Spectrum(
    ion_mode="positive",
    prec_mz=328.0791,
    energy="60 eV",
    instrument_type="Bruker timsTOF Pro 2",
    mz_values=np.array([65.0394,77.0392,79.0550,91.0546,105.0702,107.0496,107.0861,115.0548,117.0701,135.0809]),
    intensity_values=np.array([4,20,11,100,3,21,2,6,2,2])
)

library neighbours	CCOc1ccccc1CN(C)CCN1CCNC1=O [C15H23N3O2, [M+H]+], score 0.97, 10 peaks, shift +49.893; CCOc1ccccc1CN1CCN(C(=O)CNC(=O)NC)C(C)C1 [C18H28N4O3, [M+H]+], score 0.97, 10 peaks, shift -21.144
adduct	[M+H]+
neutral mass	327.0711
candidate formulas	C13H17N3O3S2 (+2.1 ppm), C12H12F2N5O2P (+6.6 ppm), C13H11F6NO2 (+7.4 ppm), C7H17ClF3N5O2S (-7.7 ppm); 74 CHNOPSFCl formulas within 10 ppm
formula	C13H17N3O3S2
fragments	115.0548 C9H7+; 107.0496 C7H7O+; 105.0702 C8H9+; 91.0546 C7H7+; 79.0550 C6H7+; 77.0392 C6H5+; 65.0394 C5H5+
diagnostic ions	91.0546 = benzyl/tropylium; 77.0392 = phenyl
rdbe	7
groups	sulfonamide, benzene ring, thiazole
smiles	CCOc1ccccc1CNc1nc(C)c(S(N)(=O)=O)s1
